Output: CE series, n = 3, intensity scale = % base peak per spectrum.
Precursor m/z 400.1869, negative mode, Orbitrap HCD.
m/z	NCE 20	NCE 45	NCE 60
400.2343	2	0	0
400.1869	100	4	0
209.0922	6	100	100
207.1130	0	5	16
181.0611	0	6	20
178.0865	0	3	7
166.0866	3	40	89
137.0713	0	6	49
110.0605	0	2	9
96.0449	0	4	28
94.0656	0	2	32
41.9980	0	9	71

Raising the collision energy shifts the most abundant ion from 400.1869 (C21H26N3O5-) to 209.0922 (C10H13N2O3-).
ADDUCT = [M-H]-
FRAGMENTS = 209.0922 C10H13N2O3-, 207.1130 C11H15N2O2-, 181.0611 C8H9N2O3-, 166.0866 C9H12NO2-, 137.0713 C7H9N2O-, 96.0449 C5H6NO-, 94.0656 C6H8N-, 41.9980 CNO-
FORMULA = C21H27N3O5
SMILES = CCOC(=O)c1c(C)[nH]c(C(=O)N2CCCC(C(=O)NCc3ccco3)C2)c1C
NAME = ETHYL 5-(3-{[(FURAN-2-YL)METHYL]CARBAMOYL}PIPERIDINE-1-CARBONYL)-2,4-DIMETHYL-1H-PYRROLE-3-CARBOXYLATE
